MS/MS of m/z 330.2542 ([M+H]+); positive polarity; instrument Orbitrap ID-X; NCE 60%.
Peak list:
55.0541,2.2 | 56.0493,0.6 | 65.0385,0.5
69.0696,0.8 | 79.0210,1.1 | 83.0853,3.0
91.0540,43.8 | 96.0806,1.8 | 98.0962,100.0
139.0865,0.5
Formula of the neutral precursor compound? C20H31N3O
Substructures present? secondary amine; urea; benzene ring; piperidine
Any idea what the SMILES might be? O=C(NC1CCCCC1)N(Cc1ccccc1)CC1CCNCC1
